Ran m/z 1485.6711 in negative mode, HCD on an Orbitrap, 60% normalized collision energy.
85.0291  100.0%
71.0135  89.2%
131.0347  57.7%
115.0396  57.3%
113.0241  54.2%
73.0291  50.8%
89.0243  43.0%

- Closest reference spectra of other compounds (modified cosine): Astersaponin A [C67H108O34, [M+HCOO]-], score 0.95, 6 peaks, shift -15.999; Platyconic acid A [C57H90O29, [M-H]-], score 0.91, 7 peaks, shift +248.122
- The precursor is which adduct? [M+HCOO]-
- Which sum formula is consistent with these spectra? C67H108O33
- Precursor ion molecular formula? C68H109O35-
- Which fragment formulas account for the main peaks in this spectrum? 131.0347 C5H7O4-, 85.0291 C4H5O2-, 71.0135 C3H3O2-
- Chemical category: Lipids and lipid-like molecules > Prenol lipids > Terpene glycosides
- Natural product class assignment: Terpenoids > Triterpenoids > Oleanane triterpenoids
- Annotation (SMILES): CC12CC(O)C3(C(=O)OC4OCC(O)C(O)C4OC4OC(C)C(OC5OCC(O)C(OC6OCC(O)C(O)C6O)C5O)C(OC5OCC(O)(CO)C5O)C4O)CCC(C)(C)CC3C1=CCC1C3(C)CCC(OC4OC(COC5OCC(O)C(O)C5O)C(O)C(O)C4O)C(C)(C)C3CCC12C
- What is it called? Astersaponin B
- Source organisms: Aster tataricus
